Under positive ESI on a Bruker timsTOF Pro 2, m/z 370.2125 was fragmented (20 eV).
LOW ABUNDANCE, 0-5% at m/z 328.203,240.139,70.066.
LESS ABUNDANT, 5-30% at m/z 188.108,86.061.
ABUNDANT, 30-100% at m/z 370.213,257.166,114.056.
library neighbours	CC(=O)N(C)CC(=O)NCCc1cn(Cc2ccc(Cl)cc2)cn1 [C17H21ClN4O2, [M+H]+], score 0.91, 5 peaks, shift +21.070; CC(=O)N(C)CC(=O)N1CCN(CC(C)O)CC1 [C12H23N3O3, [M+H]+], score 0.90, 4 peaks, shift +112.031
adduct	[M+H]+
neutral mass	369.2052
formula	C21H27N3O3
diagnostic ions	70.066 = pyrrolinium (proline/pyrrolidine immonium)
smiles	c1(-c2ccccc2)nc(C2CCCN2C(=O)CN(C)C(C)=O)oc1C(C)C
